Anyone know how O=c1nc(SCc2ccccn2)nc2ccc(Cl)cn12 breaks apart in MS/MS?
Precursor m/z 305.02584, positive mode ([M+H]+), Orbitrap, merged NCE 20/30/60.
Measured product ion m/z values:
strong (>30%): 110.05992 124.02140 [C6H6NS+] 185.98859 [C6H5ClN3S+] 262.01979 305.02571 [C13H10ClN4OS+]
medium (5-30%): 120.04426 122.00581 [C6H4NS+] 277.03084 [C12H10ClN4S+]
